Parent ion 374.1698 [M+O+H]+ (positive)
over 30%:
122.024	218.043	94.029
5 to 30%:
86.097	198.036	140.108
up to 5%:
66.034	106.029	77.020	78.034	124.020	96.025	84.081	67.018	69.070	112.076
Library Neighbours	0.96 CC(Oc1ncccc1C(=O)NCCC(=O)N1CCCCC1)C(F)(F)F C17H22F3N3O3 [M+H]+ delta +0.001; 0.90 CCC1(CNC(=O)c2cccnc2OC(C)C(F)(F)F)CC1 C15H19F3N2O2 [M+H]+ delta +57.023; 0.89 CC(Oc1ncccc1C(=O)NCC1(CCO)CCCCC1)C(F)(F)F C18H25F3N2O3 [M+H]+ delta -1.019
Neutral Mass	357.1689
Formula	C19H23N3O4
Fragments	122.024 C6H4NO2+, 94.029 C5H4NO+
Smiles	CC(C)(C)Cc1nc(-c2cccc(C(=O)N3CCCC3C(=O)O)c2)no1
Name	1-{3-[5-(2,2-dimethylpropyl)-1,2,4-oxadiazol-3-yl]benzoyl}pyrrolidine-2-carboxylic acid
Instrument	Bruker timsTOF Pro 2
Collision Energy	60 eV
Ccs	185.1
